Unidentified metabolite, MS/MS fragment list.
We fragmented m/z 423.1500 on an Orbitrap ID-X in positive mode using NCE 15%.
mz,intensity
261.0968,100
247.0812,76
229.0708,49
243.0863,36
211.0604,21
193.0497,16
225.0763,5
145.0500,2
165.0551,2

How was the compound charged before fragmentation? [M+H]+. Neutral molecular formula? C17H26O12. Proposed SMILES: COC(=O)C1=COC(OC2OC(CO)C(O)C(O)C2O)C2C(CO)C(O)C(O)C12.
